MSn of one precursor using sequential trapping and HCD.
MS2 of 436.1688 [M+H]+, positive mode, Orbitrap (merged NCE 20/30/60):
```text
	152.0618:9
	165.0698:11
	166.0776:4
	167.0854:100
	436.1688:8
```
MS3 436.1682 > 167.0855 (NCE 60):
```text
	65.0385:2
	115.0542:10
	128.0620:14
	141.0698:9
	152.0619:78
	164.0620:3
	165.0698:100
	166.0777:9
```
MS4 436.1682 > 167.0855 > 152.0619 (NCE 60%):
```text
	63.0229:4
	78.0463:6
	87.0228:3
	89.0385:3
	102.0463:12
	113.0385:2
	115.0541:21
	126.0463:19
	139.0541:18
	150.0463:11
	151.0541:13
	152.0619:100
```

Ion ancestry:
C24H26N3O3S+ -(C11H15N3O3S)-> C13H11+ -(CH3)-> C12H8+
Formula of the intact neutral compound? C24H25N3O3S. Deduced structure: c1cccc(C(NC(=O)Nc2cc(N3CCCS3(=O)=O)ccc2C)c2ccccc2)c1.
